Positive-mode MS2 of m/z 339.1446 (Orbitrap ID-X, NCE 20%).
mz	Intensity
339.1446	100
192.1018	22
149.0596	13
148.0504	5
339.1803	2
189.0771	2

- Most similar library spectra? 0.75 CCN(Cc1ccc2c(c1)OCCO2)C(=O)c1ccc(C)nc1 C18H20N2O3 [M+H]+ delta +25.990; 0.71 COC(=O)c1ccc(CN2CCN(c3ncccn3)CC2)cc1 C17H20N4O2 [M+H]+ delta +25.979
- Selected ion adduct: [M+H]+
- Deduce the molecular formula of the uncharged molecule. C18H18N4O3
- Peak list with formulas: 192.1018 C11H14NO2+, 149.0596 C9H9O2+, 148.0504 C7H6N3O+
- What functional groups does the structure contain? amide, benzene ring, pyridine, imidazole
- Proposed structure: CCN(Cc1ccc2c(c1)OCCO2)C(=O)c1cnc2nc[nH]c2c1
